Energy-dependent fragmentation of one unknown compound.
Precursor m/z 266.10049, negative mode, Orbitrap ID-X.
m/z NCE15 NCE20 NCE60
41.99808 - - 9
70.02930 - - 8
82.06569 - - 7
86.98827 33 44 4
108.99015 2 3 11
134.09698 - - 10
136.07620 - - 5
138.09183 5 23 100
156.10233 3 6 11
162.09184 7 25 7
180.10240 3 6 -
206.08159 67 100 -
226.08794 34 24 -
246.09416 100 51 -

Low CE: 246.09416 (C11H14F2NO3-) most intense. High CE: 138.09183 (C8H12NO-) most intense.
ADDUCT: [M-H]-
FORMULA: C11H16F3NO3
SMILES: O=C(O)CCC1CCCN(C(=O)CC(F)(F)F)C1
